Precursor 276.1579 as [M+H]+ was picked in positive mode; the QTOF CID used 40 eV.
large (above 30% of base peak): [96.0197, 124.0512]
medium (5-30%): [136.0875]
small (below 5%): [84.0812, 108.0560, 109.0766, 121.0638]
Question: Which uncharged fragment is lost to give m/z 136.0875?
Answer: C5H8N4O
Question: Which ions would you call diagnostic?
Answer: 84.0812 = tetrahydropyridinium (piperidine type)
Question: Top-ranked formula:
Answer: C12H17N7O
Question: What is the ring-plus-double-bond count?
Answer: 8
Question: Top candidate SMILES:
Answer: CCn1ncc(C(=O)N2CCCCC2c2nc[nH]n2)n1
Question: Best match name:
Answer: 1-(2-ethyl-2H-1,2,3-triazole-4-carbonyl)-2-(1H-1,2,4-triazol-3-yl)piperidine
